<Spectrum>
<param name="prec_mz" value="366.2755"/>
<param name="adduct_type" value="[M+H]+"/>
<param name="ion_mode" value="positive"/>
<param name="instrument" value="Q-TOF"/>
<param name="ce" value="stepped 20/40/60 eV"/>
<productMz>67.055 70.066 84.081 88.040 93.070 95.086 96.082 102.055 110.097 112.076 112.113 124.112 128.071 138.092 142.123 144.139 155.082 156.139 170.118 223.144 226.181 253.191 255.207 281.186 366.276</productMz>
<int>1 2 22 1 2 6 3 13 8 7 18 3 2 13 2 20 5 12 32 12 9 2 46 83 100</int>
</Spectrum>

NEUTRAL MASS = 365.2678
PRECURSOR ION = C20H36N3O3+
FRAGMENTS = 281.186 C15H25N2O3+, 255.207 C14H27N2O2+, 170.118 C9H16NO2+, 144.139 C8H18NO+, 84.081 C5H10N+
DIAGNOSTIC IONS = 84.081 = tetrahydropyridinium (piperidine type)
FORMULA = C20H35N3O3
RDBE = 5
GROUPS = amide; methoxy; urea; piperidine
SMILES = COCC1CCCN(C(=O)C2CCCN(C(=O)NC3CCCC3)C2)CC1
NAME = N-cyclopentyl-3-[4-(methoxymethyl)azepane-1-carbonyl]piperidine-1-carboxamide
